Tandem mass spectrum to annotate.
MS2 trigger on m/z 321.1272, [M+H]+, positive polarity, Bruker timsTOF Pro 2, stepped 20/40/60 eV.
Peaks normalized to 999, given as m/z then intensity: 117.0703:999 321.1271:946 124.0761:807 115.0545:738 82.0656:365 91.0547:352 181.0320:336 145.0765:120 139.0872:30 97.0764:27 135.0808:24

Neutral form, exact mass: 320.1195. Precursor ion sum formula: C16H21N2O3S+. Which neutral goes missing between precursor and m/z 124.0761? C9H11NO2S. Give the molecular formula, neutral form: C16H20N2O3S. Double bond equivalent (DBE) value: 8. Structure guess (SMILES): Cc1noc(C)c1CCNS(=O)(=O)c1ccc2c(c1)CCC2.
